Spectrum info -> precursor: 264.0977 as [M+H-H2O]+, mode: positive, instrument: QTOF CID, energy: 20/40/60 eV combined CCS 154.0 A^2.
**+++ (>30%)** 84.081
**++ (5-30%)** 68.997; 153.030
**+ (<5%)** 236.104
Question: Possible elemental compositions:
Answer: C12H15N3O5 (-0.6 ppm), C7H16ClN7O3 (+2.4 ppm), C13H19N3S2 (-3.7 ppm); 25 CHNOPSFCl formulas within 10 ppm
Question: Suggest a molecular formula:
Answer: C12H15N3O5
Question: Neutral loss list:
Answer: CO (carbon monoxide) to 236.104
Question: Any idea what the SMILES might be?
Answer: CC(C(=O)O)N(C(=O)c1c[nH]c(=O)n(C)c1=O)C1CC1
